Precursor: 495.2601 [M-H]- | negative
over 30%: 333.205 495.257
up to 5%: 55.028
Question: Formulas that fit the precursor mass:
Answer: C26H40O9 (+0.3 ppm), C27H39ClF2N2O2 (+1.1 ppm), C24H43Cl2F5 (+2.4 ppm), C30H38ClFN2O (+3.4 ppm), C22H42ClFN4O3S (+4.8 ppm); 86 CHNOPSFCl formulas within 5 ppm
Question: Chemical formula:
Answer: C26H40O9
Question: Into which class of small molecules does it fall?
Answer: Prenol lipids / Terpene glycosides
Question: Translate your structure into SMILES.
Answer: CC(C)c1cc2c(c(O)c1OC1OC(CO)C(O)C(O)C1O)CC1(O)CCC(O)C(C)(C)C1CC2
Question: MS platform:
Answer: Orbitrap ID-X
Question: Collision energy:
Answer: NCE 20
